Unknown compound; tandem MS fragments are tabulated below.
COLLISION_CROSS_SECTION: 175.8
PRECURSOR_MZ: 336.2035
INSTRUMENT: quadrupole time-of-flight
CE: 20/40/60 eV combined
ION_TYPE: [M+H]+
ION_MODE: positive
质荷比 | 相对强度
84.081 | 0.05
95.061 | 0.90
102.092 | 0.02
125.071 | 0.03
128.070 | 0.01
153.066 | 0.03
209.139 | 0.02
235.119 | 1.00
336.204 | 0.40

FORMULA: C16H25N5O3
SMILES: Cn1ccnc1CN1CCCC(NC(=O)N2CCCC(O)C2)C1=O
